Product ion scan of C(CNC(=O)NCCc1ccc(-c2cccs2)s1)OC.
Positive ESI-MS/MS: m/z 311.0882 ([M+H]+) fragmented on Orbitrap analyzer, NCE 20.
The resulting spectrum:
44.050 16 C2H6N+
76.076 100 C3H10NO+
193.014 27 C10H9S2+
210.041 6 C10H12NS2+
236.020 11 C11H10NOS2+
279.063 4 C13H15N2OS2+
311.085 2
